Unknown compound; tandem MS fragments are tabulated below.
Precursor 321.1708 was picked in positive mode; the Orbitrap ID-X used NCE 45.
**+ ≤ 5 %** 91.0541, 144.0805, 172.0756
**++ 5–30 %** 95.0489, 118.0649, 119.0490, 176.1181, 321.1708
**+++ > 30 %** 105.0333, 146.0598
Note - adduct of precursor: [M+H]+
Exact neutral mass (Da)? 320.1637
Assign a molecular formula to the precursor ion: C19H21N4O+
Peak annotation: 176.1181 C10H14N3+, 146.0598 C9H8NO+, 118.0649 C8H8N+
Deduce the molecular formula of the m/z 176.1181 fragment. C10H14N3+
m/z 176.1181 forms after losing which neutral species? C9H7NO
Any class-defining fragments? 91.0541 = benzyl/tropylium
Anyone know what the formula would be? C19H20N4O
Rings/DBs: 12
Functional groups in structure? amide; benzene ring; imidazole
Write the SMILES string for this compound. CC(C)(C)c1cn2nc(C(=O)N3Cc4ccccc4C3)ccc2n1
